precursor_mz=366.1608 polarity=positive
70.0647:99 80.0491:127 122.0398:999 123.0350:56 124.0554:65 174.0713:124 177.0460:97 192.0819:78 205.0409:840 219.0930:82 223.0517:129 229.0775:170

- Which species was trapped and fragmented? [M+H]+
- Monoisotopic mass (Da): 365.1540
- Possible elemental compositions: C16H21ClFN7 (+1.2 ppm), C21H20FN3O2 (-1.2 ppm), C22H24NO2P (-2.6 ppm); 33 CHNOPSFCl formulas within 5 ppm
- Neutral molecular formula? C21H20FN3O2
- Precursor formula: C21H21FN3O2+
- Major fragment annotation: 229.0775 C13H10FN2O+, 219.0930 C12H12FN2O+, 205.0409 C10H6FN2O2+, 177.0460 C9H6FN2O+
- Groups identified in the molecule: amide, benzene ring, pyrazole, aryl fluoride
- Structural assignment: CCCOc1cn(-c2ccc(F)cc2)nc1C(=O)N1CCc2ccccc21
- Instrument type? Orbitrap ID-X
- CE: NCE 60
